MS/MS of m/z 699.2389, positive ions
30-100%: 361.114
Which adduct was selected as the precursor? [2M+Na]+. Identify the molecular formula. C17H17F3N2O2. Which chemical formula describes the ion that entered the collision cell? C34H34F6N4NaO4+. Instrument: Bruker timsTOF Pro 2. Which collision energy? 40 eV. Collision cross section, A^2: 248.7.
